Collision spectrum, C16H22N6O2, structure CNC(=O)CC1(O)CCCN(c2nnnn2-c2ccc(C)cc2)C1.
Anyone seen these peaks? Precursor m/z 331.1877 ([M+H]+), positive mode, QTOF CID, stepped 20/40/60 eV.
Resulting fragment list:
• (77.0390, 24)
• (79.0548, 26)
• (96.0812, 54)
• (106.0655, 75)
• (132.0682, 24)
• (133.0737, 31)
• (138.0916, 34)
• (140.0710, 49)
• (146.0741, 24)
• (147.0798, 22)
• (148.0870, 32)
• (155.1182, 23)
• (160.0873, 100)
• (174.1033, 21)
• (198.1037, 18)
• (226.1343, 53)
• (230.1292, 83)
• (254.1293, 46)
• (285.1715, 46)
• (331.1880, 55)
Ion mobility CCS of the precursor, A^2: 177.2
